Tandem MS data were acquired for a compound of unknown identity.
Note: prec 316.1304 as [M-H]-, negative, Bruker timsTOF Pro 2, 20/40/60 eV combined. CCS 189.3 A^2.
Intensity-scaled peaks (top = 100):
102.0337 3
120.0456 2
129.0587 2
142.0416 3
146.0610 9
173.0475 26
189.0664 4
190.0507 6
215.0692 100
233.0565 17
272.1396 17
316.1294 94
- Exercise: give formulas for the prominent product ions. 272.1396 C15H18N3O2-; 190.0507 C10H8NO3-; 173.0475 C10H7NO2-; 146.0610 C9H8NO-; 102.0337 C7H4N-
- What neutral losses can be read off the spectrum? CO2 (carbon dioxide) to 272.1396
- Give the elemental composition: C16H19N3O4
- Propose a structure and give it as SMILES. CC(NC(=O)c1cccc(C(=O)O)c1)c1nc(C(C)(C)C)no1
- Name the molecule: 3-{[1-(3-tert-butyl-1,2,4-oxadiazol-5-yl)ethyl]carbamoyl}benzoic acid
